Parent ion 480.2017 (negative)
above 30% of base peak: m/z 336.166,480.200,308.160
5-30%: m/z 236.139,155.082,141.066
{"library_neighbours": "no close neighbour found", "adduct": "[M+Cl]-", "formula": "C22H31N5O5", "name": "Z-Lvg-chn2", "smiles": "CC(C)CC(NC(=O)OCc1ccccc1)C(=O)NC(C(=O)NCC(=O)C=[N+]=[N-])C(C)C", "instrument": "Orbitrap ID-X", "collision_energy": "stepped or merged NCE 15/20/60"}
